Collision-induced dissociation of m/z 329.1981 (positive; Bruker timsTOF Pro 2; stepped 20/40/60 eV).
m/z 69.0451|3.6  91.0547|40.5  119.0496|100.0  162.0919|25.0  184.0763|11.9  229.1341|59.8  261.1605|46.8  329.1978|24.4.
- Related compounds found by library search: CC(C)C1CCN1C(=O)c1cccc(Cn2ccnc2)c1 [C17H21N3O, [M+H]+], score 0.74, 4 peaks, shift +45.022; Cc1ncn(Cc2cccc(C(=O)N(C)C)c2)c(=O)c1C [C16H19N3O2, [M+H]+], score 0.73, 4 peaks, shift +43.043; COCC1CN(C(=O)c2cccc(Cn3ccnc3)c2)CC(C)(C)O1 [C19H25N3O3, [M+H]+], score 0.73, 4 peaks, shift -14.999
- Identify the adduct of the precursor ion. [M+H]+
- Neutral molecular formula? C18H24N4O2
- Can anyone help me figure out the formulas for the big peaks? 261.1605 C15H21N2O2+; 229.1341 C14H17N2O+; 119.0496 C8H7O+
- What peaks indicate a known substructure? 91.0547 = benzyl/tropylium
- Top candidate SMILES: COC1CC(c2ncc[nH]2)N(Cc2cccc(C(=O)N(C)C)c2)C1
